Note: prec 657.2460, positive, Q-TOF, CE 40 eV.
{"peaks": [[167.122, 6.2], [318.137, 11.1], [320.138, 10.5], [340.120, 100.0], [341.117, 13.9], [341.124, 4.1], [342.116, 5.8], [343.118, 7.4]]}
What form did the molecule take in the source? [2M+Na]+
Neutral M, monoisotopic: 317.1295
Best-fit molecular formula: C17H20ClN3O
Sum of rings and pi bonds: 9
